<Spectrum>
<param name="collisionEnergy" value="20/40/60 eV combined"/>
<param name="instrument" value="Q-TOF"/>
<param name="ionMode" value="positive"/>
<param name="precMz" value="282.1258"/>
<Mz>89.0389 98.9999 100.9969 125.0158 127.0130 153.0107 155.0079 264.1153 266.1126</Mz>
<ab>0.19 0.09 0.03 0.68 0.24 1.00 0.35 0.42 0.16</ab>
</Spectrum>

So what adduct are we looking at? [M+H]+
Which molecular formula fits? C15H20ClNO2
Does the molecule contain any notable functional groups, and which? amide, alcohol, benzene ring, pyrrolidine, aryl chloride
Structure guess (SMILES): Cc1cc(Cl)cc(C(=O)N2CCCC2C(C)(C)O)c1
